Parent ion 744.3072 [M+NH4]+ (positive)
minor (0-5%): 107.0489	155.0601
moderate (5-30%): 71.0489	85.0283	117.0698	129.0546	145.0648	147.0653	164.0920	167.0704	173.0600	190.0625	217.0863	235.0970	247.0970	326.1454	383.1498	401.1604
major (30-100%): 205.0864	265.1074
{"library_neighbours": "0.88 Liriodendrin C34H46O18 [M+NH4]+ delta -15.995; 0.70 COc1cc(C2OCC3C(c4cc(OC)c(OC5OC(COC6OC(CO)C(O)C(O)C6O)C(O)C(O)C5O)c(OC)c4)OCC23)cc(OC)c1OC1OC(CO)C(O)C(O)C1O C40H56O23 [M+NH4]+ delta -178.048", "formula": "C34H46O17", "fragments": "265.1074 C14H17O5+, 235.0970 C13H15O4+, 205.0864 C12H13O3+", "class": "Lignan glycosides", "smiles": "COc1cc(C2OCC3C(c4cc(OC)c(OC5OC(CO)C(O)C(O)C5OC5OC(C)C(O)C(O)C5O)c(OC)c4)OCC23)cc(OC)c1O", "instrument": "Orbitrap ID-X", "collision_energy": "merged NCE 15/20/60"}
